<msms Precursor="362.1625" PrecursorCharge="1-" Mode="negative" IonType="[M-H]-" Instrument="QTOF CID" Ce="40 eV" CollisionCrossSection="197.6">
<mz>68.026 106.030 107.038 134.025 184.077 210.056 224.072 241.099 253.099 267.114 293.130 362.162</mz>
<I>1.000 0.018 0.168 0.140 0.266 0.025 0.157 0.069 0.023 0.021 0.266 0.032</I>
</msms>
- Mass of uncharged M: 363.1695
- Can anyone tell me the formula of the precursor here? C20H20N5O2-
- Write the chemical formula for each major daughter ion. 293.130 C18H17N2O2-, 241.099 C14H13N2O2-, 224.072 C14H10NO2-, 184.077 C12H10NO-, 134.025 C7H4NO2-, 107.038 C4H3N4-, 68.026 C2H2N3-
- Peak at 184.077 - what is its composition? C12H10NO-
- Which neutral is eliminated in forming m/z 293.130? C2H3N3
- Elemental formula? C20H21N5O2
- Rings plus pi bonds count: 13
- Detected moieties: amide, tertiary amine, benzene ring, pyrrolidine
- Molecular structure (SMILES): O=C(CN1CCC(n2cncn2)C1)Nc1ccc(Oc2ccccc2)cc1
